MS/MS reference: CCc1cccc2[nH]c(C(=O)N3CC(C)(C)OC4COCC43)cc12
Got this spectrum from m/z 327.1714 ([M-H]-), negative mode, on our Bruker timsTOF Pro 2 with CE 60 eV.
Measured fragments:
129.058; 999 / 143.073; 153 / 144.081; 677 C10H10N- / 172.076; 25 C11H10NO-
CCS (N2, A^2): 184.0
